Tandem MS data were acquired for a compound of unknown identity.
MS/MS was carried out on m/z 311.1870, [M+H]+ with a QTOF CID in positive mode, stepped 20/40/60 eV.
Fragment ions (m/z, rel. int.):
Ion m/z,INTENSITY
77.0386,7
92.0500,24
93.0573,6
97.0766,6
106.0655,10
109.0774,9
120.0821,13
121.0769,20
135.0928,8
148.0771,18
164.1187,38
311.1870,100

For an [M+H]+ ion, the uncharged species has mass 311.1870 - 1.0073 = 310.1797 Da.
Accurate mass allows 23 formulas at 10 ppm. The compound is C18H22N4O (+1.2 ppm, 10 rings plus double bonds).
Reading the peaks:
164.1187 C9H14N3+, loss of C9H9NO
148.0771 C9H10NO+, loss of C9H13N3
135.0928 C8H11N2+, loss of C10H12N2O
121.0769 C7H9N2+, loss of C11H14N2O
120.0821 C8H10N+, loss of C10H13N3O
109.0774 C6H9N2+, loss of C12H14N2O
106.0655 C7H8N+, loss of C11H15N3O
92.0500 C6H6N+, loss of C12H17N3O
77.0386 C6H5+, loss of C12H18N4O
Formula C18H22N4O - structure O=C(CCCc1cccnc1)N1CCn2nc(C3CC3)cc2C1.
